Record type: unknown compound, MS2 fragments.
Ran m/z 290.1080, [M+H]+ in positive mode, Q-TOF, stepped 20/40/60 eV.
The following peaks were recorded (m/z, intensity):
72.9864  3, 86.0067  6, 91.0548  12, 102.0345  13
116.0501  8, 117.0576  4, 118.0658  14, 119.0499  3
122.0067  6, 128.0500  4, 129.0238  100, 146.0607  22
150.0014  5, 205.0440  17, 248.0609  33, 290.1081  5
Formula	C13H15N5OS
Smiles	CC(C)n1nnnc1SCCOc1cccc(C#N)c1
Name	3-(2-{[1-(propan-2-yl)-1H-1,2,3,4-tetrazol-5-yl]sulfanyl}ethoxy)benzonitrile
